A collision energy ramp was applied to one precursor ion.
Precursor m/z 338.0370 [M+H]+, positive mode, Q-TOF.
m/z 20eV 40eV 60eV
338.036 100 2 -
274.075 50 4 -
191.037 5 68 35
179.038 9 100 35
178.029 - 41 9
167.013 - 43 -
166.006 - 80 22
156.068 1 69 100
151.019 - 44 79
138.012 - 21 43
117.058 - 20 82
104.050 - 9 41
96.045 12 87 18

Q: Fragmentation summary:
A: 179.038 C9H8ClN2+; 166.006 C6H4N3OS+; 96.045 C5H6NO+
Q: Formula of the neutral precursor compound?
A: C14H12ClN3O3S
Q: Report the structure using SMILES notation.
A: Cc1cc(CS(=O)(=O)c2nccn2-c2cccc(Cl)c2)no1
